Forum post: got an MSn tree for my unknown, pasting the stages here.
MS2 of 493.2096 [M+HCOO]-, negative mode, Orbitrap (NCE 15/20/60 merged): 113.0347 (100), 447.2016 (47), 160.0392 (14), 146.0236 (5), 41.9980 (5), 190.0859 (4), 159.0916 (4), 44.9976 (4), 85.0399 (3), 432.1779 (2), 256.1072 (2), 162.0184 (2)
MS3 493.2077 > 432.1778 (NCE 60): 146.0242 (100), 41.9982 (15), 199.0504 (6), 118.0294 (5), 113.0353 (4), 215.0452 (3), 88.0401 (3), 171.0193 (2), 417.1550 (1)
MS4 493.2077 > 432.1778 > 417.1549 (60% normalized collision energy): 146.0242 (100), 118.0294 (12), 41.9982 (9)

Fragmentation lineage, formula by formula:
C26H29N4O6- -(C2H5O2)-> C24H24N4O4- -(CH3)-> C23H21N4O4-
Formula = C25H28N4O4
Smiles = COc1ccc(OC)c2c1cc(C(=O)NC(C)C(=O)NCCc1c[nH]c3ccccc13)n2C
